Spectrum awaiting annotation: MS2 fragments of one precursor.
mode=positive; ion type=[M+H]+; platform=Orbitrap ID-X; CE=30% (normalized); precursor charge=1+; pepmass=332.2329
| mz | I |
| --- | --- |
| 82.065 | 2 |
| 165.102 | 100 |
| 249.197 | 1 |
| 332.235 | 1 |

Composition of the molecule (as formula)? C19H29N3O2
Suggested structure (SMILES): Cc1cc(C2CCCN2CC(=O)N2CCCC3CCCCC32)no1
